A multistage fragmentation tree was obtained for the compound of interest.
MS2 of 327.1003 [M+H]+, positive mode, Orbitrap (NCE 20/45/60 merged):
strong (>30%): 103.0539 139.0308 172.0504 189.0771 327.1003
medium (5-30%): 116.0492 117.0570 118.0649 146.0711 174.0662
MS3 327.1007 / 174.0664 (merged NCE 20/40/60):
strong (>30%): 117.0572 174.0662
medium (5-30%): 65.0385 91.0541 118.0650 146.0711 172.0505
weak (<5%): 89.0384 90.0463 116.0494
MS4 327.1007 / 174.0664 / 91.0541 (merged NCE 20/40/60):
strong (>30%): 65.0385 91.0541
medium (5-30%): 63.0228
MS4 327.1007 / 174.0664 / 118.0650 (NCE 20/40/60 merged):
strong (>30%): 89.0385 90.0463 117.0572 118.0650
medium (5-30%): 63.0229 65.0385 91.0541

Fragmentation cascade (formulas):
C17H16ClN4O+, minus C8H8ClN gives C9H8N3O+, minus C2HN3O gives C7H7+
C17H16ClN4O+, minus C8H8ClN gives C9H8N3O+, minus CN2O gives C8H8N+
1. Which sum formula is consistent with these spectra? C17H15ClN4O
2. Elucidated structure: CC(NC(=O)c1cn[nH]c1-c1cccnc1)c1ccc(Cl)cc1
